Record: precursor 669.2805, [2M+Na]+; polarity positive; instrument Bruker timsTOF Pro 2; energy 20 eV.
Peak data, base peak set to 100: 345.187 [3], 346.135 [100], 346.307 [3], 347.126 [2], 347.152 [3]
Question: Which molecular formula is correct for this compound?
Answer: C16H19F2N3O2
